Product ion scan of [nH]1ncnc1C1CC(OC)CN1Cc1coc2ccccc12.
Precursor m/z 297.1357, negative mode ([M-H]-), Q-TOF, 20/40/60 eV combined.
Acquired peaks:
MAJOR (above 30% of base peak) at m/z 297.1358 [C16H17N4O2-].
MODERATE (5-30%) at m/z 94.0411 [C4H4N3-] 133.0523 [C6H5N4-] 138.0674 [C6H8N3O-] 158.0615 [C10H8NO-] 184.0768 [C12H10NO-] 265.1096 [C15H13N4O-].
MINOR (below 5%) at m/z 106.0415 [C5H4N3-] 117.0346 [C8H5O-] 119.0494 [C8H7O-] 122.0358 [C5H4N3O-] 123.0442 134.0359 [C6H4N3O-] 145.0524 [C7H5N4-] 165.0783 [C7H9N4O-] 282.1119 [C15H14N4O2-].
